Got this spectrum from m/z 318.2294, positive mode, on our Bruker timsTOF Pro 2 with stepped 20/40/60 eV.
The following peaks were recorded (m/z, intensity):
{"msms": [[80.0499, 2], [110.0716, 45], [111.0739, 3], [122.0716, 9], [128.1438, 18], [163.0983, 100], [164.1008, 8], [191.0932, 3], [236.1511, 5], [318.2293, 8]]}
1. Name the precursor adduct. [M+H]+
2. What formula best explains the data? C17H27N5O
3. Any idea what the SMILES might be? CCN(C(=O)C(C)Nc1ccn(CCC#N)n1)C1CCCCC1
